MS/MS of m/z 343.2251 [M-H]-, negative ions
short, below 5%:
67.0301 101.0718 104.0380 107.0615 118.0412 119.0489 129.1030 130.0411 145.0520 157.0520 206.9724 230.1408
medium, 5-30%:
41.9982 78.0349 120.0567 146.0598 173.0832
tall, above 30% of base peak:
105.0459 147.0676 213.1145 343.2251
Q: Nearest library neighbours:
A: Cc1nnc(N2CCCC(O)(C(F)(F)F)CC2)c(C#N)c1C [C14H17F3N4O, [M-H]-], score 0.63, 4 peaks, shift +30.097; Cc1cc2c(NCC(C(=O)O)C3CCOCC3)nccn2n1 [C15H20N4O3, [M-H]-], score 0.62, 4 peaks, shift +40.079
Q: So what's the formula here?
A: C18H28N6O
Q: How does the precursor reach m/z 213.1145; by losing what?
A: C6H14N2O
Q: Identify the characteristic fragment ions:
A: 41.9982 = cyanate
Q: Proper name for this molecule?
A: 2-(diethylamino)-N-{[3-({6-methyl-5H-pyrrolo[3,2-d]pyrimidin-4-yl}amino)cyclobutyl]methyl}acetamide
Q: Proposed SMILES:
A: c1nc(NC2CC(CNC(=O)CN(CC)CC)C2)c2[nH]c(C)cc2n1
Q: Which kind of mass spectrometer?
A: Orbitrap ID-X, MSn scans merged into one pseudo-MS2
Q: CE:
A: stepped or merged NCE 20/40/45/60
